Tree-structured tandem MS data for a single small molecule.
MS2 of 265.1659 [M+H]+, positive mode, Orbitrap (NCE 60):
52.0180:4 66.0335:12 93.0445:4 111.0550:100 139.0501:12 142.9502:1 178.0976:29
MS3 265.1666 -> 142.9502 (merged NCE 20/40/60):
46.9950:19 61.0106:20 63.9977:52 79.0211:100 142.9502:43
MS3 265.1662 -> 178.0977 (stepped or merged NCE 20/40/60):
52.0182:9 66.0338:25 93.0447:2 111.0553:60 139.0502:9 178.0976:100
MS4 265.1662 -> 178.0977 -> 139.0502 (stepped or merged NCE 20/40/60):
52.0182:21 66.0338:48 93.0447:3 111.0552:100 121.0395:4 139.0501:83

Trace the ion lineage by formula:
C13H21N4O2+ -(C4H9NO)-> C9H12N3O+
1. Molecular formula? C13H20N4O2
2. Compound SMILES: O=C(c1cnc(C)cn1)N(C)CCN1CCOCC1
3. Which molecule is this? N,5-dimethyl-N-[2-(morpholin-4-yl)ethyl]pyrazine-2-carboxamide
